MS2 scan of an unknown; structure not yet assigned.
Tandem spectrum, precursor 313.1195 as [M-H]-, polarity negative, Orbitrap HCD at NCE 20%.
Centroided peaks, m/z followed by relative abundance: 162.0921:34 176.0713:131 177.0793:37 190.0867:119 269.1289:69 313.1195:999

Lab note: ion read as [M-H]-, so M = 313.1195 + 1.0073 = 314.1268 Da.
For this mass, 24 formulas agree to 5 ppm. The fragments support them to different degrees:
C8H20FN6O4P 0.0 ppm, 100%
C17H18N2O4 +0.4 ppm, 100%
C9H20ClFN6O3 -0.5 ppm, 100%
C12H19ClN6O2 +3.1 ppm, 100%
Tied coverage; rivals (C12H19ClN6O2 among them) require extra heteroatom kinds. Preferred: C17H18N2O4, +0.4 ppm, RDBE 10.
Peak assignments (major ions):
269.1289 C16H17N2O2-, loss of carbon dioxide (CO2)
190.0867 C11H12NO2-, loss of C6H5NO2
177.0793 C10H11NO2-, loss of C7H6NO2
176.0713 C10H10NO2-, loss of C7H7NO2
162.0921 C10H12NO-, loss of C7H5NO3
Q: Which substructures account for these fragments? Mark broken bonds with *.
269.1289 *C(C)(C)NC(=O)c1cccc(OCc2cccnc2)c1
177.0793 *Oc1cccc(C(=O)NC(*)(C)C)c1
176.0713 *Oc1cccc(C(=O)NC(*)(C)C)c1
162.0921 *c1cccc(C(=O)NC(*)(C)C)c1
The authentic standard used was 2-methyl-2-({3-[(pyridin-3-yl)methoxy]phenyl}formamido)propanoic acid, C17H18N2O4, SMILES CC(C)(NC(=O)c1cccc(OCc2cccnc2)c1)C(=O)O.
